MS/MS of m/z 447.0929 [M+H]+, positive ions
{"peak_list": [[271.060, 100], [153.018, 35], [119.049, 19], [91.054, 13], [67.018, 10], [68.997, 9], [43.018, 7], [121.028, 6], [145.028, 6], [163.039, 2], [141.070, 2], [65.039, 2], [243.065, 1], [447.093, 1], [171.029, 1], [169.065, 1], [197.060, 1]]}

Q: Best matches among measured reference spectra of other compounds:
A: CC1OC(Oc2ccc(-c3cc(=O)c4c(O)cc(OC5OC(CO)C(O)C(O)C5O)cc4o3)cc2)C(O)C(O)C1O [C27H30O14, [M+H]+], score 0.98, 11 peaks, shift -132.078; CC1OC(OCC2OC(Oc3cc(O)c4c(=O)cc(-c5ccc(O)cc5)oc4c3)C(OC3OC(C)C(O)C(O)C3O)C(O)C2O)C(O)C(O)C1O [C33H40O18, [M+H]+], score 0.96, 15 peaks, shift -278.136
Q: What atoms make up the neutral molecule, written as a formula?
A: C21H18O11
Q: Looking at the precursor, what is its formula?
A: C21H19O11+
Q: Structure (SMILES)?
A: O=C(O)C1OC(Oc2cc(O)c3c(=O)cc(-c4ccc(O)cc4)oc3c2)C(O)C(O)C1O
Q: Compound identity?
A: apigenin-7-O-glucuronide
Q: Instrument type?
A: Orbitrap ID-X, MSn scans merged into one pseudo-MS2
Q: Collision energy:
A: stepped or merged NCE 20/30/40/60
